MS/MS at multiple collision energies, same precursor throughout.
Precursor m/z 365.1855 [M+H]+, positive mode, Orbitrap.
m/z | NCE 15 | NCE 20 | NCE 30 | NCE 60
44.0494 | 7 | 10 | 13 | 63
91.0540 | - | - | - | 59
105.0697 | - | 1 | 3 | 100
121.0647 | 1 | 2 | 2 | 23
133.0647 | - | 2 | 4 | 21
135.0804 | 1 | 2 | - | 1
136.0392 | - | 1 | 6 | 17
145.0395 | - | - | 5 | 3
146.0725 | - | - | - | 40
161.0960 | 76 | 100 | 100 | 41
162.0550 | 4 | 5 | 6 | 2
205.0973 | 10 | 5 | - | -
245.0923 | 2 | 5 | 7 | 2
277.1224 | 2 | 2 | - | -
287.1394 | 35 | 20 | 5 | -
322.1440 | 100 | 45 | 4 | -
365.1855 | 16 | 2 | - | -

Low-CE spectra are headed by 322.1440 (C20H20NO3+); high-CE spectra are headed by 105.0697 (C8H9+).
Q: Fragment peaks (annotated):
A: 322.1440 C20H20NO3+, 287.1394 C16H19N2O3+, 161.0960 C11H13O+, 146.0725 C10H10O+, 133.0647 C9H9O+, 121.0647 C8H9O+, 105.0697 C8H9+, 91.0540 C7H7+
Q: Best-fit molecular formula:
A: C22H24N2O3
Q: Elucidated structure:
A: COc1ccccc1C1(CNC(=O)C2CN(C)C(=O)c3ccccc32)CC1
